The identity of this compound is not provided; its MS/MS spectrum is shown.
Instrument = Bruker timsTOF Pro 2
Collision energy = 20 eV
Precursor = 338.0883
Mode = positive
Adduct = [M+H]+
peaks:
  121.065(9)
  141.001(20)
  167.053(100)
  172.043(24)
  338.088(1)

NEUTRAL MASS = 337.0806
FORMULA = C16H19NO3S2
RDBE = 8
GROUPS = carboxylic acid; tertiary amine; benzene ring; thiophene
SMILES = CC(c1ccc(S(C)=O)cc1)N(C)Cc1csc(C(=O)O)c1
NAME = 4-({[1-(4-methanesulfinylphenyl)ethyl](methyl)amino}methyl)thiophene-2-carboxylic acid
